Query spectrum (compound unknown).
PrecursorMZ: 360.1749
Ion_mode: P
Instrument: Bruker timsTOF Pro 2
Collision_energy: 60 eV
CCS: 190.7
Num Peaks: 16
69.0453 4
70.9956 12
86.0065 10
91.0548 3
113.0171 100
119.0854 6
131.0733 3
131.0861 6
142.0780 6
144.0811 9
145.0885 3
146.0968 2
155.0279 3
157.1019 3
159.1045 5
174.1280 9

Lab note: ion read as [M+H]+, so M = 360.1749 - 1.0073 = 359.1676 Da.
Accurate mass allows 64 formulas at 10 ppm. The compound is C19H25N3O2S (+2.4 ppm, 9 rings plus double bonds).
Key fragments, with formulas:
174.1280 C12H16N+, loss of C7H10N2O2S
159.1045 C11H13N+, loss of C8H13N2O2S
157.1019 C12H13+, loss of C7H13N3O2S
144.0811 C10H10N+, loss of C9H16N2O2S
142.0780 C11H10+, loss of C8H16N3O2S
131.0861 C10H11+, loss of C9H15N3O2S
119.0854 C9H11+, loss of C10H15N3O2S
113.0171 C4H5N2S+, loss of C15H21NO2
86.0065 C3H4NS+, loss of C16H22N2O2
Substructures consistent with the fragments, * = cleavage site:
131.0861 *CC(*)c1cc(C)ccc1C
119.0854 *C(*)c1cc(C)ccc1C
113.0171 *Cc1csc(N*)n1
86.0065 *c1csc(*)n1
The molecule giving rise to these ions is CC(=O)Nc1nc(CN2CC(c3cc(C)ccc3C)OCC2C)cs1 (C19H25N3O2S).
